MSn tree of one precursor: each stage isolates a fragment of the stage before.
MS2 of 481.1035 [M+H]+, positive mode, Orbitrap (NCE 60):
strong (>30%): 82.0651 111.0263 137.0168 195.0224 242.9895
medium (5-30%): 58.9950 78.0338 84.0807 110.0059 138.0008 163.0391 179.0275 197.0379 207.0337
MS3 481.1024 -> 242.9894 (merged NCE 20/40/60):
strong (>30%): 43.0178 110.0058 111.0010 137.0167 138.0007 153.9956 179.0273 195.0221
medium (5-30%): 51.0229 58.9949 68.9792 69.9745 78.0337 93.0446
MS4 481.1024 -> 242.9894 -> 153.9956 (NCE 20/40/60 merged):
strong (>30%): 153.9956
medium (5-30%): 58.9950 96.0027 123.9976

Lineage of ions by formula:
C20H25N4O4S3+ -(C12H18N2OS)-> C8H7N2O3S2+ -(C2H3NOS)-> C6H4NO2S+
Q: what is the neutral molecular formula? C20H24N4O4S3. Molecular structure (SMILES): Cc1nc(-c2cc(S(=O)(=O)N3CCC(C(=O)NCCc4cccs4)CC3)c(C)s2)no1.
